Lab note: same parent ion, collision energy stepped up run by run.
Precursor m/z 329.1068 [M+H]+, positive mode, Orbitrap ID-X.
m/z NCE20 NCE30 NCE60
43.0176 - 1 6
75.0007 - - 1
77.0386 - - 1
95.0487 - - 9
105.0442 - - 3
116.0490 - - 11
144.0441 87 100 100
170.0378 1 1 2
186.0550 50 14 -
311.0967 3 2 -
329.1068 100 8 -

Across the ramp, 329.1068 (C16H17N4O2S+) is the base peak at the low end and 144.0441 (C9H6NO+) at the high end.
FRAGMENTS: 186.0550 C11H8NO2+; 144.0441 C9H6NO+; 116.0490 C8H6N+
FORMULA: C16H16N4O2S
SMILES: Cc1onc(-c2ccccc2)c1C(=O)Nc1nnc(C(C)C)s1
